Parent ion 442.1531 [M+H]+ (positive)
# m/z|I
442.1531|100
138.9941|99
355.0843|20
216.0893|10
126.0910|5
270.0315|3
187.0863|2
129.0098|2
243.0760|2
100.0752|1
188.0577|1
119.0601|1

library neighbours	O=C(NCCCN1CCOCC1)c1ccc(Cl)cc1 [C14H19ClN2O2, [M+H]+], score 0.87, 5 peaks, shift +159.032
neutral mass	441.1455
formula	C23H24ClN3O4
fragments	355.0843 C19H16ClN2O3+, 126.0910 C7H12NO+
neutral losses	C4H9NO (morpholine) to 355.0843
smiles	O=C1C(=O)N(CCCN2CCOCC2)C(c2cccnc2)C1=C(O)c1ccc(Cl)cc1
instrument	Orbitrap ID-X
collision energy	NCE 20/45/60 merged
